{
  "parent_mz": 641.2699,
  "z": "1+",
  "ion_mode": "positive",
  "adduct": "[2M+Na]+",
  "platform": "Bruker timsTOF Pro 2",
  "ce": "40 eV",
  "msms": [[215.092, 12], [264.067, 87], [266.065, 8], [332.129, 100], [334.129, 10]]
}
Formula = C16H23NO3S
Groups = amide; benzene ring
Smiles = CCOc1cccc(CNC(=O)CS(=O)C2CCCC2)c1
